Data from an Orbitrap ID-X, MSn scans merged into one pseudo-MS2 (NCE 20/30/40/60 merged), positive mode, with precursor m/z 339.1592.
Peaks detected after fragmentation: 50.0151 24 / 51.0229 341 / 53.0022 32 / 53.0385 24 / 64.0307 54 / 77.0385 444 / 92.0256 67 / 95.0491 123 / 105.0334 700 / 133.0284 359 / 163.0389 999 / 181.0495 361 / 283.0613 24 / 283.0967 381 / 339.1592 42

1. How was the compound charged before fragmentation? [M+H]+
2. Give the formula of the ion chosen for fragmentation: C21H23O4+
3. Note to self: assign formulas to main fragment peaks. 283.0967 C17H15O4+; 163.0389 C9H7O3+; 133.0284 C8H5O2+; 105.0334 C7H5O+; 95.0491 C6H7O+; 92.0256 C6H4O+; 77.0385 C6H5+; 51.0229 C4H3+
4. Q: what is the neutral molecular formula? C21H22O4
5. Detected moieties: ketone; phenol; methoxy; benzene ring; prenyl
6. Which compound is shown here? 4-Hydroxyderricin
7. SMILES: COc1ccc(C(=O)C=Cc2ccc(O)cc2)c(O)c1CC=C(C)C
8. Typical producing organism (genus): Angelica
